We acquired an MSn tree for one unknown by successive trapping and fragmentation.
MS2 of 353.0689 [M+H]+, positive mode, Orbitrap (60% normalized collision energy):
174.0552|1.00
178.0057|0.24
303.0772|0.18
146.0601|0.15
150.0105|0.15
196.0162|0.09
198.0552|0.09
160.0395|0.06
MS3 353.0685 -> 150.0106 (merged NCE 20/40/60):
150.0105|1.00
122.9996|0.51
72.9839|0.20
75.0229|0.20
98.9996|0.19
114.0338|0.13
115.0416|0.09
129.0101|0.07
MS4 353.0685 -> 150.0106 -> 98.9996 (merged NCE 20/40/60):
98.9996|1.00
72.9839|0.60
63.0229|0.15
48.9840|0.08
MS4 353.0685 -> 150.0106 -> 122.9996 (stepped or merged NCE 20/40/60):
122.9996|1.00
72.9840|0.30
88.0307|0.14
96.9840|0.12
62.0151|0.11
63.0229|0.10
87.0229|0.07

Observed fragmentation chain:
C19H14ClN2O3+ -(C11H9NO3)-> C8H5ClN+ -(C3HN)-> C5H4Cl+
C19H14ClN2O3+ -(C11H9NO3)-> C8H5ClN+ -(CHN)-> C7H4Cl+
{"formula": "C19H13ClN2O3", "smiles": "Cn1c2c(c3cc(O)ccc31)C(=O)C(Nc1ccc(Cl)cc1)=CC2=O", "name": "Antifungal agent 1"}
